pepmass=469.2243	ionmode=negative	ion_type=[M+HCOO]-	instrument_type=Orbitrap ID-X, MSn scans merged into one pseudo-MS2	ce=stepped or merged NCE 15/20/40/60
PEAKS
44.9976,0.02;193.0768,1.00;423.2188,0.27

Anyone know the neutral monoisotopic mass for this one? 424.2263
Give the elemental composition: C27H28N4O
Assign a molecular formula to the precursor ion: C28H29N4O3-
Annotated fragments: 423.2188 C27H27N4O-, 193.0768 C13H9N2-
Functional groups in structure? amide; secondary amine; benzene ring; piperidine; imidazole
Structure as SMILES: O=C(NCc1ccccc1)C(C1CCNCC1)n1c(-c2ccccc2)nc2ccccc21
